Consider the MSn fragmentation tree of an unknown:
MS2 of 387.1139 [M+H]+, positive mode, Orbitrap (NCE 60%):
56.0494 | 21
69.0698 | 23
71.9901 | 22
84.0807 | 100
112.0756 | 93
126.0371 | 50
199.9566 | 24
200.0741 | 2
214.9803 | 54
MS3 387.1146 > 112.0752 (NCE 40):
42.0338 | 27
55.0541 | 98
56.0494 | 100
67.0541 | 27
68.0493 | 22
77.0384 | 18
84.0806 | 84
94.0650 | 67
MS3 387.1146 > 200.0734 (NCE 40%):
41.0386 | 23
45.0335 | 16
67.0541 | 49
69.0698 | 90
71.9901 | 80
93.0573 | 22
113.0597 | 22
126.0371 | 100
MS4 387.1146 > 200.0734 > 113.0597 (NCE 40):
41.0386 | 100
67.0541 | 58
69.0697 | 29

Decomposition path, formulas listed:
C17H24ClN2O4S+ -(C11H14ClNO3S)-> C6H10NO+
C17H24ClN2O4S+ -(C8H10ClNO2)-> C9H14NO2S+ -(C3H5NS)-> C6H9O2+
1. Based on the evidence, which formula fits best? C17H23ClN2O4S
2. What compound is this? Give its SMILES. c1c(Cl)c(OC)cc(NC(=S)N2CCC(C(=O)OCC)CC2)c1OC
3. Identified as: ethyl 1-[(4-chloro-2,5-dimethoxyphenyl)carbamothioyl]piperidine-4-carboxylate
